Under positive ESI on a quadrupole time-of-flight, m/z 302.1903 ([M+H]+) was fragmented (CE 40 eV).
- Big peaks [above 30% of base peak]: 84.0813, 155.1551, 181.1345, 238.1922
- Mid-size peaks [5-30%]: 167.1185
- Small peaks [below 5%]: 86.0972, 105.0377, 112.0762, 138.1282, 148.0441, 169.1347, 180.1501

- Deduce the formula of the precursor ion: C14H28N3O2S+
- Deduce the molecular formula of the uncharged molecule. C14H27N3O2S
- Identify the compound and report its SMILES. CC(CS(C)=O)NC(=O)N1CCC(CN2CCCC2)C1
